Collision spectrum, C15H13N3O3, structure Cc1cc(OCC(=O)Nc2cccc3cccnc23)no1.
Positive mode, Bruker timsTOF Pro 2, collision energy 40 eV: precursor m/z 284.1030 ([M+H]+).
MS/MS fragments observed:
129.0574:4 C9H7N+|130.0654:5 C9H8N+|142.0640:7|143.0632:2|155.0607:30 C10H7N2+|157.0765:77 C10H9N2+|167.0607:7 C11H7N2+|185.0715:100 C11H9N2O+
CCS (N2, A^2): 161.0
